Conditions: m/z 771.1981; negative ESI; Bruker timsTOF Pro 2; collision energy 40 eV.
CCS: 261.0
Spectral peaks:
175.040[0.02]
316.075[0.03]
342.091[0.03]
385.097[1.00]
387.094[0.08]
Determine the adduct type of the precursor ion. [2M-H]-. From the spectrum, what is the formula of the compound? C20H19ClN2O4. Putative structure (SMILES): O=C(O)c1ccc(CCC(=O)N2CCNC(=O)C2c2ccccc2Cl)cc1.
